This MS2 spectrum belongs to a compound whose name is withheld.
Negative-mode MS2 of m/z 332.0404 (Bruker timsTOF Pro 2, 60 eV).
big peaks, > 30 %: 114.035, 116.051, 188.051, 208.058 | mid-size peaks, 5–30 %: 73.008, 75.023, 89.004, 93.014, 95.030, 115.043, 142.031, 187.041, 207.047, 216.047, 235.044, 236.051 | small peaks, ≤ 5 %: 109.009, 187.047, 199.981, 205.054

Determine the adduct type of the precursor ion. [M-H]-
Interpreted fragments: 116.051 C8H6N-; 115.043 C8H5N-; 114.035 C8H4N-; 109.009 C6H2FO-; 95.030 C6H4F-; 93.014 C6H2F-; 75.023 C6H3-; 73.008 C6H-
How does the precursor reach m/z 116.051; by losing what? C8H5FO4S
Provide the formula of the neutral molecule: C16H12FNO4S
Predicted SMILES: C#Cc1cccc(NS(=O)(=O)c2cc(F)ccc2C(=O)OC)c1
Name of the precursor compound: methyl 2-[(3-ethynylphenyl)sulfamoyl]-4-fluorobenzoate
